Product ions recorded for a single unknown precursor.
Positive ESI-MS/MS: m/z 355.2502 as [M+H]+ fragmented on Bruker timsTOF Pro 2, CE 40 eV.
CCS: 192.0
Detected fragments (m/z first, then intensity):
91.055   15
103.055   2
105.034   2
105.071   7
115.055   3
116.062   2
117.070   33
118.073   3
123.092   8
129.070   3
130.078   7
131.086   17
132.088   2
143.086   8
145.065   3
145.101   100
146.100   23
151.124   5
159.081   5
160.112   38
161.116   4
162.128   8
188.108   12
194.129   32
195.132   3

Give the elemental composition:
C21H30N4O
Canonical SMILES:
C(CCc1c(C)nn(C)c1C)NC(=O)N1CCC(c2ccccc2)C1C
Name:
2-methyl-3-phenyl-N-[3-(1,3,5-trimethyl-1H-pyrazol-4-yl)propyl]pyrrolidine-1-carboxamide
